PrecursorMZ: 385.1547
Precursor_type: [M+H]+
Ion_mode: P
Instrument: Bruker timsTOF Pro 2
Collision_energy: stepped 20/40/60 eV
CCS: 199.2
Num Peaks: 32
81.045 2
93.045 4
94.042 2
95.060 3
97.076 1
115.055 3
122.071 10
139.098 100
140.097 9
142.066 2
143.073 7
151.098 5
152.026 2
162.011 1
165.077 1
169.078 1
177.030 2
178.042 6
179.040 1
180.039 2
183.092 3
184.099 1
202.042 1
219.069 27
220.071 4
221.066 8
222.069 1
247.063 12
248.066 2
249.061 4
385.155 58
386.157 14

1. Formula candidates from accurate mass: C19H21ClN6O (+2.3 ppm), C19H20F4N2O2 (+3.5 ppm), C18H31Cl2FOS (+4.6 ppm), C24H20F4 (-7.0 ppm), C14H23F3N4O3S (+8.1 ppm); 114 CHNOPSFCl formulas within 10 ppm
2. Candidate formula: C19H21ClN6O
3. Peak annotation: 247.063 C13H12ClN2O+, 219.069 C12H12ClN2+, 139.098 C6H11N4+
4. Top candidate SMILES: Cc1nn(-c2ccc(Cl)cc2)c(C)c1CC(=O)Nc1nccc(N(C)C)n1
